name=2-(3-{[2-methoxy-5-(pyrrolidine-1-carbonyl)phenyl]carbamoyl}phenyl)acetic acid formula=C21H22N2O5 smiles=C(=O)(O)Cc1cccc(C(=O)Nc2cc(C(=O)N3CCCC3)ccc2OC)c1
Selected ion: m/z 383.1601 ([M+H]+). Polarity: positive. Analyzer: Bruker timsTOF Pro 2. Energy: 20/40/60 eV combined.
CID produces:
'79.0547': 7.8 <C6H7+>
'135.0449': 11.0 <C8H7O2+>
'163.0401': 65.6 <C9H7O3+>
'268.0976': 8.7 <C16H14NO3+>
'284.0932': 19.4 <C16H14NO4+>
'312.0876': 18.0 <C17H14NO5+>
'365.1514': 14.7 <C21H21N2O4+>
'383.1616': 100.0 <C21H23N2O5+>
